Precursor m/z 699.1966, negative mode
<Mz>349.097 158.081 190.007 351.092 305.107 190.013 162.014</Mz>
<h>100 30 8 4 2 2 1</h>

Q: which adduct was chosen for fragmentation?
[2M-H]-
Suggest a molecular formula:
C17H19ClN2O4
MS2 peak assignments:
349.097 C17H18ClN2O4-; 190.007 C10H5ClNO-; 158.081 C7H12NO3-
Annotated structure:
O=C(Cc1c[nH]c2ccc(Cl)cc12)NC(C(=O)O)C1CCCOC1
Instrument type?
Bruker timsTOF Pro 2
Which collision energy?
stepped 20/40/60 eV
CCS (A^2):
252.1
